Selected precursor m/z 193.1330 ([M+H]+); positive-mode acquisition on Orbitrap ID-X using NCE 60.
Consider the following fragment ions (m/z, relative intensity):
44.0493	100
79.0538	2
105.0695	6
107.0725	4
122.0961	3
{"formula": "C11H16N2O", "smiles": "Cc1cccc(C)c1NC(=O)C(C)N", "name": "tocainide"}
